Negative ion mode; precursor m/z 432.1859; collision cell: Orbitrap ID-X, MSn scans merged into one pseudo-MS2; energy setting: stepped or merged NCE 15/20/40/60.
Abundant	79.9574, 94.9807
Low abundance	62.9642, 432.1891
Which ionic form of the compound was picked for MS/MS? [M+Cl]-
Elemental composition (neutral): C23H28FN3O2
Compute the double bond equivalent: 11
Name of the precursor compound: N1-(3-FLUORO-4-METHYLPHENYL)-4-METHYL-N4-[(4-METHYLPHENYL)METHYL]PIPERIDINE-1,4-DICARBOXAMIDE
Output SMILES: Cc1ccc(NC(=O)N2CCC(C)(C(=O)NCc3ccc(C)cc3)CC2)cc1F
